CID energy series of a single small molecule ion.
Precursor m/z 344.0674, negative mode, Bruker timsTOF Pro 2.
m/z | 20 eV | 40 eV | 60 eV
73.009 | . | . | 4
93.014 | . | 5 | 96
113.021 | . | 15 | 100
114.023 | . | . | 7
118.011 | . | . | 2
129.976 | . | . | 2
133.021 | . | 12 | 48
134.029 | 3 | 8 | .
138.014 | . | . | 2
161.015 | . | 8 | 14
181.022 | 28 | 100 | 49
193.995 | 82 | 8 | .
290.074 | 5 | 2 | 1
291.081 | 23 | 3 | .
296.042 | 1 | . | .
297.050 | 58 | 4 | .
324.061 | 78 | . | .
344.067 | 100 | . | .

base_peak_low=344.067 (C17H12F2N3OS-); base_peak_high=113.021 (C6H3F2-)
In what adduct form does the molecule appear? [M-H]-. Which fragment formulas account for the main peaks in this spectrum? 324.061 C17H11FN3OS-, 297.050 C16H10FN2OS-, 113.021 C6H3F2-, 93.014 C6H2F-. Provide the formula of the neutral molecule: C17H13F2N3OS. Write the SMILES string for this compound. c1cc(C)cc(C)c1-c1nnc(NC(=O)c2ccc(F)cc2F)s1.
